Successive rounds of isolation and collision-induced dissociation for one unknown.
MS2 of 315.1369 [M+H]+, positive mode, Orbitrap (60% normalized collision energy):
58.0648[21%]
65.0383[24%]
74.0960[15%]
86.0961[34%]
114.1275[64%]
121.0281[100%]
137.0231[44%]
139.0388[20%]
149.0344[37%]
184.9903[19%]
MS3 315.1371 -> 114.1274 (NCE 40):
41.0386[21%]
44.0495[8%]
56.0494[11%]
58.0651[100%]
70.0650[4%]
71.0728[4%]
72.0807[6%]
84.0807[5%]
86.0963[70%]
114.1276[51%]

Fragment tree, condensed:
C14H23N2O4S+ -(C7H7NO4S)-> C7H16N+
Chemical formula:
C14H22N2O4S
Predicted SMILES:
CCN(CC)C(C)CNS(=O)(=O)c1ccc2c(c1)OCO2
